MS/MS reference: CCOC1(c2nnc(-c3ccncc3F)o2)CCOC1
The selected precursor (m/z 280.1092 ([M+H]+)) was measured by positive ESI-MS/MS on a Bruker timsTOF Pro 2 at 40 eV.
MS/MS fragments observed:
tall [over 30%]: 83.0299; 110.0407; 139.0306; 166.0415 | medium [5 to 30%]: 84.0253; 87.0448; 96.0250; 111.0398; 123.0361 | short [up to 5%]: 90.0346; 91.0299; 97.0326; 119.0245
Collision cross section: 171.7
